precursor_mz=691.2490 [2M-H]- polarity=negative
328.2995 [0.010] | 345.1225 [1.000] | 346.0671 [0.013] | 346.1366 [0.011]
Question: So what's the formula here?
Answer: C17H14N8O
Question: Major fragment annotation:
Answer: 345.1225 C17H13N8O-
Question: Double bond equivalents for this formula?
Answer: 15
Question: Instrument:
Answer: Bruker timsTOF Pro 2
Question: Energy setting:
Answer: 20 eV
Question: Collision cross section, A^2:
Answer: 265.1
